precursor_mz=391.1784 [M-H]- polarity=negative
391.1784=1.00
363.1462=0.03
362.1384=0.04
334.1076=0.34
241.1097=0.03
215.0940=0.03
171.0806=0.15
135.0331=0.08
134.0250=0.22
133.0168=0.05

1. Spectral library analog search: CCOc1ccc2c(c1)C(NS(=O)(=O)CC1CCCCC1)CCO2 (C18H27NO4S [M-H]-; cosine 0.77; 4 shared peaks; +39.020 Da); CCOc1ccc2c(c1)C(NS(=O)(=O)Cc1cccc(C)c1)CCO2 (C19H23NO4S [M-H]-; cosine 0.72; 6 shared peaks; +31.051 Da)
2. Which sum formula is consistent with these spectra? C22H24N4O3
3. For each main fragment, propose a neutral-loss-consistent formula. 363.1462 C20H19N4O3-, 362.1384 C20H18N4O3-, 334.1076 C18H14N4O3-, 215.0940 C11H11N4O-
4. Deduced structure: CCOc1ccc2c(c1)C(NC(=O)c1ccc(-c3n[nH]c(CC)n3)cc1)CCO2
5. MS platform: Bruker timsTOF Pro 2
6. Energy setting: 20/40/60 eV combined
7. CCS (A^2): 212.1
